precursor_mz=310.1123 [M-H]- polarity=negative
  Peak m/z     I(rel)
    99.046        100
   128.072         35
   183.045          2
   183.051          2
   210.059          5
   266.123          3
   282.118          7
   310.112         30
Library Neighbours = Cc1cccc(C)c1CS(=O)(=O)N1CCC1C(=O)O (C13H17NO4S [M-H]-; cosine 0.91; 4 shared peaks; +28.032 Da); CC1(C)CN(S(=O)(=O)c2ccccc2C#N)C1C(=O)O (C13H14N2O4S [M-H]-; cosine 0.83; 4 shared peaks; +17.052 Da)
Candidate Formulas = C15H21NO4S (+1.4 ppm), C16H14FN5O (+4.3 ppm), C7H17F4N5O4 (-6.7 ppm); 35 CHNOPSFCl formulas within 10 ppm
Formula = C15H21NO4S
Smiles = CCc1ccc(CS(=O)(=O)N2CC(C)(C)C2C(=O)O)cc1
Instrument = Bruker timsTOF Pro 2
Collision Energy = 20 eV
Ccs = 174.2
